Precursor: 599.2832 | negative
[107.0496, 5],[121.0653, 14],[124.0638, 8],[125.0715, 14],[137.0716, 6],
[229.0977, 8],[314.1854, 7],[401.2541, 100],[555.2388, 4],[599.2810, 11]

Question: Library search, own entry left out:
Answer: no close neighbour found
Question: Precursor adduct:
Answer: [M+Cl]-
Question: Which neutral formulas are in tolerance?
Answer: C24H52Cl2FN4O3P (0.0 ppm), C31H48O7S (+3.1 ppm), C28H44N4O8 (-3.7 ppm), C25H44F3N6O3P (-4.7 ppm); 141 CHNOPSFCl formulas within 5 ppm
Question: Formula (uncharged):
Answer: C28H44N4O8
Question: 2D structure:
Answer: Cc1cc(OCCCNCC(C)(C)C(N)=O)ccc1Cc1c(OC2OC(CO)C(O)C(O)C2O)n[nH]c1C(C)C
Question: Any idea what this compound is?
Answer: Mizagliflozin
Question: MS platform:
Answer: Orbitrap ID-X
Question: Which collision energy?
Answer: NCE 20/30/60 merged
